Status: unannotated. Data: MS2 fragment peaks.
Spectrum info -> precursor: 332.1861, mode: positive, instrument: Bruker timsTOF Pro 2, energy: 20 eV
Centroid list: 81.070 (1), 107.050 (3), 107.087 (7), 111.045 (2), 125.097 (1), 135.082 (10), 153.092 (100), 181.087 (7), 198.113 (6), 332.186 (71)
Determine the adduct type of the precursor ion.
[M+H]+
Which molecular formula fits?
C19H25NO4
Structure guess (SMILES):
CC(Cc1cccc(O)c1)NC(=O)C12CCC(C(=O)O)(CC1)CC2
Q: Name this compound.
4-{[1-(3-hydroxyphenyl)propan-2-yl]carbamoyl}bicyclo[2.2.2]octane-1-carboxylic acid
